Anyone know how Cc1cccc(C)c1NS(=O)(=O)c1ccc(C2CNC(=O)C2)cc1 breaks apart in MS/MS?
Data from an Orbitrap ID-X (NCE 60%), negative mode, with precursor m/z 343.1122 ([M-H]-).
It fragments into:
ion at 160.0759, 100; ion at 224.0378, 28; ion at 176.0709, 9; ion at 63.9619, 4; ion at 120.0812, 4
